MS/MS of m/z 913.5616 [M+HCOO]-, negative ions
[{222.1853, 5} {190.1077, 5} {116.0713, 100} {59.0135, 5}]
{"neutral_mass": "868.5660", "formula": "C46H80N2O13", "precursor_ion": "C47H81N2O15-", "fragments": "190.1077 C8H16NO4-; 116.0713 C5H10NO2-; 59.0135 C2H3O2-", "diagnostic_ions": "59.0135 = acetate or sugar cross-ring ion", "groups": "lactone; ketone; alcohol; methoxy; tertiary amine; piperidine", "smiles": "CCC1OC(=O)CC(O)C(C)C(OC2OC(C)C(O)C(N(C)C)C2O)C(CCN2CC(C)CC(C)C2)CC(C)C(=O)C=CC(C)=CC1COC1OC(C)C(O)C(OC)C1OC", "name": "Tilmicosin", "instrument": "Orbitrap ID-X", "collision_energy": "20% (normalized)"}
